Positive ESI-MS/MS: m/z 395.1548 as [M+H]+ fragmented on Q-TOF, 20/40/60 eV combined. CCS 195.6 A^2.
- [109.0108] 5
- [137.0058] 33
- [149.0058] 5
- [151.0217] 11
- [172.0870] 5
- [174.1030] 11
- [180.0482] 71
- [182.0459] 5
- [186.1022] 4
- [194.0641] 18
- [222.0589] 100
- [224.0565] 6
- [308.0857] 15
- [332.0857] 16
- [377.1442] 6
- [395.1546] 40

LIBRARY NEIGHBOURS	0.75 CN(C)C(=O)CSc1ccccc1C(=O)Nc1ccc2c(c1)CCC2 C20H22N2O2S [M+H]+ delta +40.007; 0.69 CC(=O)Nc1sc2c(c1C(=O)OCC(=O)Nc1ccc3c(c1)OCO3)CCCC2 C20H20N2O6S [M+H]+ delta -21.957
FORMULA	C21H22N4O2S
SMILES	c1cccc(-n2cc(C)c(NC(=O)c3ccccc3SCC(=O)N(C)C)n2)c1
NAME	2-{[(dimethylcarbamoyl)methyl]sulfanyl}-N-(4-methyl-1-phenyl-1H-pyrazol-3-yl)benzamide
